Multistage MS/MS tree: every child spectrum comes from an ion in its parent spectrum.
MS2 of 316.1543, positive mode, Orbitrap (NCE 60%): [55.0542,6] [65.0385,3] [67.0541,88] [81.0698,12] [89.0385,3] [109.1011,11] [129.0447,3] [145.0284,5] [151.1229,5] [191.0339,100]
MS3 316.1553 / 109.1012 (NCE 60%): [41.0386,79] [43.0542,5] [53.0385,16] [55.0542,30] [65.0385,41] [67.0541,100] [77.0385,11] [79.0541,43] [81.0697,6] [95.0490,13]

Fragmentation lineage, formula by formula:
C18H22NO4+, minus C10H9NO4 gives C8H13+
Q: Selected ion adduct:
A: [M+H]+
Q: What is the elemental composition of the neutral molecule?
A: C18H21NO4
Q: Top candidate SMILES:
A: c1cccc2cc(C(=O)NCC3(O)CCCCCC3)c(=O)oc12
